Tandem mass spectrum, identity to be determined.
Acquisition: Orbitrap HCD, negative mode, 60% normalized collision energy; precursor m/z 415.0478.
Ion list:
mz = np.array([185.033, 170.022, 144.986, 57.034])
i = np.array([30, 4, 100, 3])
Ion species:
[M-H]-
Molecular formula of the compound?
C18H13ClF4N2O3
Which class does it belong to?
Benzene and substituted derivatives / Trifluoromethylbenzenes
Predicted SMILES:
CC(O)(COc1ccc(Cl)c(F)c1)C(=O)Nc1ccc(C#N)c(C(F)(F)F)c1
What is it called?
S-23
